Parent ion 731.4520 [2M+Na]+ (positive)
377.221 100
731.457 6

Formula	C22H30N2O2
Instrument	Bruker timsTOF Pro 2
Collision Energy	20 eV
Ccs	278.1
